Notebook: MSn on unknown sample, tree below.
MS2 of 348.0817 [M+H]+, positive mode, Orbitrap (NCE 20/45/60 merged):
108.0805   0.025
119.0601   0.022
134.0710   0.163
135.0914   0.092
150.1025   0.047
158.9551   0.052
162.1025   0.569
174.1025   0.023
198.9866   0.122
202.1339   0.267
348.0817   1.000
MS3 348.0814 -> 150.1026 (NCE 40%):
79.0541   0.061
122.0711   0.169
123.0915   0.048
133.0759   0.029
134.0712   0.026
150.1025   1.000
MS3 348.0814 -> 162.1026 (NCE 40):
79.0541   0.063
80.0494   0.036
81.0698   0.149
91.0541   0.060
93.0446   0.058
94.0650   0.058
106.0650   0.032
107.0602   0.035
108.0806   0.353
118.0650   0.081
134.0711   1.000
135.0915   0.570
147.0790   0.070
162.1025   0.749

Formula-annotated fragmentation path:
C15H19BrN5+ -(C7H7BrN2)-> C8H12N3+
C15H19BrN5+ -(C6H7BrN2)-> C9H12N3+
formula: C15H18BrN5
smiles: Brc1cnn(CC2CN(c3ncnc4c3CCCC4)C2)c1
